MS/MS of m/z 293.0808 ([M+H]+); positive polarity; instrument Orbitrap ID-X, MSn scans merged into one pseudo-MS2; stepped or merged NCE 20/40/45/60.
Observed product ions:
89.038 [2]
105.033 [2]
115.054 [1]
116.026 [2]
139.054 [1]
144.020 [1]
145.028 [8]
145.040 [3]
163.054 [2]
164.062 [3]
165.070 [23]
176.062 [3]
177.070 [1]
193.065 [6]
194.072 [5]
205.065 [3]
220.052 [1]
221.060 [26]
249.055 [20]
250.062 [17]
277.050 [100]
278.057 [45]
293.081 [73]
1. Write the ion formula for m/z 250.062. C16H10O3+
2. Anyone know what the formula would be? C18H12O4
3. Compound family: Flavonoids
4. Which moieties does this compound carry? methoxy; benzene ring; furan
5. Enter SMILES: COc1c(-c2ccccc2)oc2c(ccc3occc32)c1=O
6. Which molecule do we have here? Karanjin
7. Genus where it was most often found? Pongamia
